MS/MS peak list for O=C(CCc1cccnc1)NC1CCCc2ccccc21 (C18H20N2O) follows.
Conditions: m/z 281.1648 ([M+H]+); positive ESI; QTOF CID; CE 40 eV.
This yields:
131.086 999 C10H11+
134.061 535 C8H8NO+
151.088 446 C8H11N2O+
106.066 251 C7H8N+
91.055 205 C7H7+
93.058 151 C6H7N+
129.071 70 C10H9+
116.063 55 C9H8+
281.165 48 C18H21N2O+
92.052 44
146.097 35 C10H12N+
133.077 28 C8H9N2+
115.055 21 C9H7+
CCS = 163.9
